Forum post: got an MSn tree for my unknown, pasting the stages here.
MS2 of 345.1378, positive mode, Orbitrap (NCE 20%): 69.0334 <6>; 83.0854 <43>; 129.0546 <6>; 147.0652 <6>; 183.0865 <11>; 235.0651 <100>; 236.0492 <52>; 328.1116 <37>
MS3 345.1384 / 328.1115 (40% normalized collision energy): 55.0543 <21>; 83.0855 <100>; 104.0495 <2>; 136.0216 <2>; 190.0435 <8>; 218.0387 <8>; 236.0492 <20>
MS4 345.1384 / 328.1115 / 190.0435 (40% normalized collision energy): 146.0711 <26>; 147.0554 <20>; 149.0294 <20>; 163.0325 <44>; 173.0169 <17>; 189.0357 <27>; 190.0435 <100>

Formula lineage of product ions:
C17H21N4O2S+, minus H3N gives C17H18N3O2S+, minus C8H10O2 gives C9H8N3S+
ADDUCT	[M+H]+
FORMULA	C17H20N4O2S
SMILES	NC(=O)c1nc(Nc2ccccc2)sc1NC(=O)C1CCCCC1
